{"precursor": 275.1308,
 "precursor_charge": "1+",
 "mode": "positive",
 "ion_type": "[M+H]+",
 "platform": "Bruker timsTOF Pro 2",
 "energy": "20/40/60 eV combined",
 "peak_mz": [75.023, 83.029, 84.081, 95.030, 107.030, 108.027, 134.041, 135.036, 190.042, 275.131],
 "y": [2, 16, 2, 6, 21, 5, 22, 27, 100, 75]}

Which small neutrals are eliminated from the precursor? C5H11N (piperidine) to 190.042. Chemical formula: C14H15FN4O. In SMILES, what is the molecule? O=C(c1cnn(-c2ccc(F)cc2)n1)N1CCCCC1.
